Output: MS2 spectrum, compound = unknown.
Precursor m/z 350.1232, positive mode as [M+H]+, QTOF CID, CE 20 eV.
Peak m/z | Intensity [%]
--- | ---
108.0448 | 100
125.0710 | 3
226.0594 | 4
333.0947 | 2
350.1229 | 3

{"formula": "C16H14F3N5O", "smiles": "Cc1[nH]ccc1C(=O)NC(c1cccc(C(F)(F)F)c1)c1nnc[nH]1", "name": "2-methyl-N-[(4H-1,2,4-triazol-3-yl)[3-(trifluoromethyl)phenyl]methyl]-1H-pyrrole-3-carboxamide"}
